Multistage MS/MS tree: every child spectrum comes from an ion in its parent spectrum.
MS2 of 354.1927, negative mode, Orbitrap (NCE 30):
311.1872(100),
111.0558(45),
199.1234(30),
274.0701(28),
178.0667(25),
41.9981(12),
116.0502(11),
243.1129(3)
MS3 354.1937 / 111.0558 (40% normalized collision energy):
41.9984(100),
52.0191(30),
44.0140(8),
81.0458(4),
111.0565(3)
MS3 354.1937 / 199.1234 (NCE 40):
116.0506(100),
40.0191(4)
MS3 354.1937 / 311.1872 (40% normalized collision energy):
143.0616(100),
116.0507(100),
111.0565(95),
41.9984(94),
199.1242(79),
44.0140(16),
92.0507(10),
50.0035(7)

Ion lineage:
C19H24N5O2-, minus C14H17N3O gives C5H7N2O-
C19H24N5O2-, minus C6H9N3O2 gives C13H15N2-
C19H24N5O2-, minus CHNO gives C18H23N4O-
1. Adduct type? [M-H]-
2. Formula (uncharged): C19H25N5O2
3. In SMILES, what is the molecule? CC(C)(C)c1nn(-c2ccccc2)cc1C(=O)NC1CCN(C(N)=O)C1
